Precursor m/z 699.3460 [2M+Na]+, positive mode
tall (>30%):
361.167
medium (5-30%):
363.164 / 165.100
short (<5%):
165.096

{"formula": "C16H26N4O2S", "fragments": "165.100 C7H14N2NaO+", "smiles": "CC(C)c1nc(CCNC(=O)N2CCCC(CC(N)=O)C2)cs1", "instrument": "Bruker timsTOF Pro 2", "collision_energy": "60 eV", "ccs": "263.7"}
